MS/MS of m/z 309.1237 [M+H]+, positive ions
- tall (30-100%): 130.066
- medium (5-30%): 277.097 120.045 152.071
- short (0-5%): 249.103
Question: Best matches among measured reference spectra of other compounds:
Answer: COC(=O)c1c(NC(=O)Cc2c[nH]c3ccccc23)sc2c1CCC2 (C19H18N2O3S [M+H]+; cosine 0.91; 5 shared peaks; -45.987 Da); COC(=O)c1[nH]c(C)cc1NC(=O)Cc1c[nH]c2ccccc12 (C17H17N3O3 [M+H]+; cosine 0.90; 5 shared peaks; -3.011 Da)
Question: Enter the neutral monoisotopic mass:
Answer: 308.1161
Question: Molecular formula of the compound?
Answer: C18H16N2O3
Question: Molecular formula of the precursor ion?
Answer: C18H17N2O3+
Question: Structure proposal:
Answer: COC(=O)c1ccccc1NC(=O)Cc1c[nH]c2ccccc12
Question: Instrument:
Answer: Bruker timsTOF Pro 2
Question: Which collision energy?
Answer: 20 eV
Question: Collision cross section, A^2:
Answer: 172.6
